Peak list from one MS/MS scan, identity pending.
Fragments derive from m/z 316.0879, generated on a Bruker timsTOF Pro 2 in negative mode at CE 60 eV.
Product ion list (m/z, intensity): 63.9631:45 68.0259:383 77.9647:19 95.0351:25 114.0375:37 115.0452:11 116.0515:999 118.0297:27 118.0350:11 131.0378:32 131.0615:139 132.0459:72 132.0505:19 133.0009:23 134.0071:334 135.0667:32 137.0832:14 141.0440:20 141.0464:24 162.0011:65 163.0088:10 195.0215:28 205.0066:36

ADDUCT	[M-H]-
FORMULA	C14H15N5O2S
SMILES	Cc1ccc(C#N)cc1S(=O)(=O)NC1CCCn2ncnc21
NAME	5-cyano-2-methyl-N-{5H,6H,7H,8H-[1,2,4]triazolo[1,5-a]pyridin-8-yl}benzene-1-sulfonamide
